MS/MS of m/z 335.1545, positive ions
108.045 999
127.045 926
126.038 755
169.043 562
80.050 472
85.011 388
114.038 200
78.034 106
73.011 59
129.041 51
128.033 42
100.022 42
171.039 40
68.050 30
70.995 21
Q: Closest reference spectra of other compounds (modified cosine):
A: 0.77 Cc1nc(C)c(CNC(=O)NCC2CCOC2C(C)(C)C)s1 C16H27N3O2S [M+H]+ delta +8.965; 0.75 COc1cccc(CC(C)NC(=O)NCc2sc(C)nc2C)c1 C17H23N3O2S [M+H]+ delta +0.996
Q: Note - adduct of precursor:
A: [M+H]+
Q: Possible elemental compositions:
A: C16H22N4O2S (+2.6 ppm), C15H26O6S (+6.6 ppm), C19H24FO2P (-7.7 ppm), C12H26Cl2F2N4 (-9.1 ppm); 55 CHNOPSFCl formulas within 10 ppm
Q: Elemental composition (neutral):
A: C16H22N4O2S
Q: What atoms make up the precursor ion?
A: C16H23N4O2S+
Q: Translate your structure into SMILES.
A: CCCOc1ncccc1CNC(=O)NCc1sc(C)nc1C
Q: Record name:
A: 3-[(2,4-dimethyl-1,3-thiazol-5-yl)methyl]-1-[(2-propoxypyridin-3-yl)methyl]urea
Q: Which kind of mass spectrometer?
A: Bruker timsTOF Pro 2
Q: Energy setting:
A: 60 eV
Q: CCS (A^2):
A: 182.1
